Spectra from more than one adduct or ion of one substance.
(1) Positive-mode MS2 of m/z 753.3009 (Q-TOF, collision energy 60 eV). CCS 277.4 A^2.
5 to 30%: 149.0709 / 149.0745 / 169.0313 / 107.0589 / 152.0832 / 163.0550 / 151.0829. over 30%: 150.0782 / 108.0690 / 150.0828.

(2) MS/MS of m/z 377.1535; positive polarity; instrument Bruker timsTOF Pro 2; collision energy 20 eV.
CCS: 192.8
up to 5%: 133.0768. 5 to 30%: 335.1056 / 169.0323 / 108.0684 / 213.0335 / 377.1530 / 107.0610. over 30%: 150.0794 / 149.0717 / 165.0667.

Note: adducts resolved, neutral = 376.1468 from 753.3009 as [2M+H]+; 376.1462 from 377.1535 as [M+H]+.
Question: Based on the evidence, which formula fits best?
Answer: C19H24N2O4S
Question: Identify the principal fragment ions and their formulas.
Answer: from the [M+H]+ precursor, 335.1056 C16H19N2O4S+; 169.0323 C8H9O2S+; 150.0794 C8H10N2O+; 149.0717 C8H9N2O+; 108.0684 C6H8N2+
Question: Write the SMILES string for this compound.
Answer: CCCOc1cc(C)c(C)cc1S(=O)(=O)Nc1ccc(NC(C)=O)cc1
